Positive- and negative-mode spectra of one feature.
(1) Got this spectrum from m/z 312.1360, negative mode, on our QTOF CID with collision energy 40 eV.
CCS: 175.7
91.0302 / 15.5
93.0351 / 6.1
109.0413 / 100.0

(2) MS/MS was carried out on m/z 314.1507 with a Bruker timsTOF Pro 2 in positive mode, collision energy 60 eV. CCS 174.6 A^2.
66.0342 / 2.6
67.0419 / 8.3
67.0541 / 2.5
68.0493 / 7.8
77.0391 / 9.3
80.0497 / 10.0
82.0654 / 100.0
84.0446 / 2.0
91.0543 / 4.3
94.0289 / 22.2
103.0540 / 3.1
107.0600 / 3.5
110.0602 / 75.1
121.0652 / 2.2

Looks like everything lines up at 313.1433 from 312.1360 as [M-H]-; 313.1434 from 314.1507 as [M+H]+ neutral.
1. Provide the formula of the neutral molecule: C17H19N3O3
2. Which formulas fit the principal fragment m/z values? from the [M-H]- precursor, 109.0413 C5H5N2O-; 93.0351 C6H5O-; 91.0302 C5H3N2-
3. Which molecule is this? N-[5-oxo-1-(2-phenoxyethyl)pyrrolidin-3-yl]-1H-pyrrole-2-carboxamide
4. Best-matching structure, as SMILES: O=C(NC1CC(=O)N(CCOc2ccccc2)C1)c1ccc[nH]1
